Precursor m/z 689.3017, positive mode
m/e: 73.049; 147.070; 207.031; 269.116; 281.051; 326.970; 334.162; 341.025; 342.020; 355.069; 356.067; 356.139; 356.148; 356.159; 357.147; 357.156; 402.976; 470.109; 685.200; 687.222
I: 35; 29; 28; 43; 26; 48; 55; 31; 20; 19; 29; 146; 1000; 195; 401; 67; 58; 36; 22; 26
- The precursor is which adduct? [2M+Na]+
- Identify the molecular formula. C18H23NO5
- Which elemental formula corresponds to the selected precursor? C36H46N2NaO10+
- Rings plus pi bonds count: 8
- functional_groups: carboxylic acid; amide; benzene ring; morpholine
- Molecular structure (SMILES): CC1CN(C(=O)CCc2ccc(C(=O)O)cc2)CC2(CCOC2)O1
- Which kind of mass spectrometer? Bruker timsTOF Pro 2
- Which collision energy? 20/40/60 eV combined
- Collision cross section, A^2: 243.4
